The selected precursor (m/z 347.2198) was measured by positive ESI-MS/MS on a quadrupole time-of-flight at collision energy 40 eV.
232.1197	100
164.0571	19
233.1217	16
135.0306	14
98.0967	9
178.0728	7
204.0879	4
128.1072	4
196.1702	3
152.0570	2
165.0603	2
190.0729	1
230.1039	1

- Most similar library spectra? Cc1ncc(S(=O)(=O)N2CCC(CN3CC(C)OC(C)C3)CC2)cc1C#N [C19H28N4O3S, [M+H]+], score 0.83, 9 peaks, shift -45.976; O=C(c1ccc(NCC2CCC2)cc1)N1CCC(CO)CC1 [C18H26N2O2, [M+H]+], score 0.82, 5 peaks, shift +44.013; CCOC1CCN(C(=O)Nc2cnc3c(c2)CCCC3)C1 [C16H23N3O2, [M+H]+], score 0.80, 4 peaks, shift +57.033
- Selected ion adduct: [M+H]+
- MolecularFormula: C17H26N6O2
- Looking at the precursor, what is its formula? C17H27N6O2+
- Major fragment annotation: 232.1197 C11H14N5O+, 178.0728 C7H8N5O+, 164.0571 C6H6N5O+, 135.0306 C5H3N4O+, 98.0967 C6H12N+
- What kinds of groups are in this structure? tertiary amine; piperidine; morpholine; pyrazole; pyrimidine
- Structure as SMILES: CC1CN(CC2CCN(c3nc(=O)c4cn[nH]c4[nH]3)CC2)CC(C)O1
